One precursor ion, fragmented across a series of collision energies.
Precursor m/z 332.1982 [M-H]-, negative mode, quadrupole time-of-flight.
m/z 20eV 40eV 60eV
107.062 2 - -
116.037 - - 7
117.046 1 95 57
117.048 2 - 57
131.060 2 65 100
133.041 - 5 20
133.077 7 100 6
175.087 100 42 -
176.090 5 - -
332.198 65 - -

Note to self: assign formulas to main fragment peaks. 175.087 C10H11N2O-; 133.077 C8H9N2-; 133.041 C7H5N2O-; 117.048 C7H5N2-; 117.046 C7H5N2-. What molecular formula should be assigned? C18H27N3O3. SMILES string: CCCCN(CCO)CC(=O)N1c2ccccc2NC(=O)CC1C. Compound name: 5-{2-[butyl(2-hydroxyethyl)amino]acetyl}-4-methyl-2,3,4,5-tetrahydro-1H-1,5-benzodiazepin-2-one.
